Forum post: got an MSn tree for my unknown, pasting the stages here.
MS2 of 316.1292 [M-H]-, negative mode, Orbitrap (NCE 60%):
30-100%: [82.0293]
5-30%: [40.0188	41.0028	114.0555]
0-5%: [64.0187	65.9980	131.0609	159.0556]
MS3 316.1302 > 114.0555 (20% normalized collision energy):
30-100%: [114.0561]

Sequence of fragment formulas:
C16H18N3O4- -(C11H10N2O2)-> C5H8NO2-
1. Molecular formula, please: C16H19N3O4
2. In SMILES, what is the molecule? Cc1cc(-n2c(C)cc(C(=O)N3CCCC3C(=O)O)c2C)no1
